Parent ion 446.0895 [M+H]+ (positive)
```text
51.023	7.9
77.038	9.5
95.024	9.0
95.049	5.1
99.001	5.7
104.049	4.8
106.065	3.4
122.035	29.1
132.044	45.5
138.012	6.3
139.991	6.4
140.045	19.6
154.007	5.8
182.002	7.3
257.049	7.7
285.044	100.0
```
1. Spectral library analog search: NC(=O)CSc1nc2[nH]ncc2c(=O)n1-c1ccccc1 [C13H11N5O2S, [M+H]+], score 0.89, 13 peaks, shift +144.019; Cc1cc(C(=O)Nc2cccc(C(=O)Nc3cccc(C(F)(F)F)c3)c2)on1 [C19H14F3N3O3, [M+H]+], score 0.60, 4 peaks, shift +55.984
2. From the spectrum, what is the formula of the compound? C20H14F3N5O2S
3. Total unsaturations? 15
4. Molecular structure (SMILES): O=C(CSc1nc2[nH]ncc2c(=O)n1-c1ccccc1)Nc1cccc(C(F)(F)F)c1
5. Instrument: Orbitrap ID-X, MSn scans merged into one pseudo-MS2
6. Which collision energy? stepped or merged NCE 15/20/40/60
